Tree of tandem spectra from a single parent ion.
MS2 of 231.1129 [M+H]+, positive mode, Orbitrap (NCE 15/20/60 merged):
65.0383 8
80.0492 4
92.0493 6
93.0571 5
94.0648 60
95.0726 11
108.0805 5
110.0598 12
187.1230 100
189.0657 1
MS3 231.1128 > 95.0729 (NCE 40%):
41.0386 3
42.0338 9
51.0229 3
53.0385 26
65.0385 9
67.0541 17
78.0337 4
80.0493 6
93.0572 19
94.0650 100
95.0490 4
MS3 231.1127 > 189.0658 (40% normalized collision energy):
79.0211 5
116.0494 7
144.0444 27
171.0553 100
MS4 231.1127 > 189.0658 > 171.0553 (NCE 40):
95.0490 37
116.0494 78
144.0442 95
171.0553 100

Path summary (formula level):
C13H15N2O2+ -(C7H6NO2)-> C6H9N+
C13H15N2O2+ -(C3H6)-> C10H9N2O2+ -(H2O)-> C10H7N2O+
Suggest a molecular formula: C13H14N2O2. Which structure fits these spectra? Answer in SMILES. Cc1cc(C(=O)O)c(C)n1Cc1ccccn1. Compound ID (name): 2,5-dimethyl-1-(pyridin-2-ylmethyl)-1H-pyrrole-3-carboxylic acid.
